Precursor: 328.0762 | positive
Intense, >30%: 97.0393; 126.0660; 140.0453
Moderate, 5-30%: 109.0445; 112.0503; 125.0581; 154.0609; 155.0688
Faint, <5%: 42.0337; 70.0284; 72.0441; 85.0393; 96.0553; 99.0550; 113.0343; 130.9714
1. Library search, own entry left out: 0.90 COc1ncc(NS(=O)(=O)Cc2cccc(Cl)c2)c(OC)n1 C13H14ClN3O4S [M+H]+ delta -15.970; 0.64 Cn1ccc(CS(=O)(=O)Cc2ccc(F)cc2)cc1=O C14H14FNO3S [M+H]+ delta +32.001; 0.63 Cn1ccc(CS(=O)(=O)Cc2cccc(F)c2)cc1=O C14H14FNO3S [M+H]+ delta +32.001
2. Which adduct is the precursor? [M+H]+
3. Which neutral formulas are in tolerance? C13H14FN3O4S (+0.1 ppm), C14H7F2N7O (+2.8 ppm), C11H19FNO5PS (-5.0 ppm); 40 CHNOPSFCl formulas within 5 ppm
4. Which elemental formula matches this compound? C13H14FN3O4S
5. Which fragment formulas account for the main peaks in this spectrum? 155.0688 C6H9N3O2+, 154.0609 C6H8N3O2+, 140.0453 C5H6N3O2+, 126.0660 C5H8N3O+, 125.0581 C5H7N3O+, 112.0503 C4H6N3O+, 109.0445 C7H6F+, 97.0393 C4H5N2O+
6. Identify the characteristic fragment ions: 109.0445 = fluorobenzyl
7. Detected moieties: methoxy; sulfonamide; benzene ring; pyrimidine; aryl fluoride
8. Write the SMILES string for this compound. COc1ncc(NS(=O)(=O)Cc2ccccc2F)c(OC)n1
9. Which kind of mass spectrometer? Orbitrap ID-X
10. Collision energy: 60% (normalized)
